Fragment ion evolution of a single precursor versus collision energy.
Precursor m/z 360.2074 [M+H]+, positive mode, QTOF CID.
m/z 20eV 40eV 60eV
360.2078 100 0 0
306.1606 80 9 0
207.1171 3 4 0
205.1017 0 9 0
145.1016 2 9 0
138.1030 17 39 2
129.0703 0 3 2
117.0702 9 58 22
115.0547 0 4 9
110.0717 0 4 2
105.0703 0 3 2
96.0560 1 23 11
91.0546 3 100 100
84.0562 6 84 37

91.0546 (C7H7+) becomes the base peak at high energy, while 360.2078 (C23H26N3O+) holds that role at low energy.
Question: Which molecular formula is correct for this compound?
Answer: C23H25N3O
Question: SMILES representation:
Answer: O=C(Nc1ccnn1CC1CC1)C(CCc1ccccc1)c1ccccc1
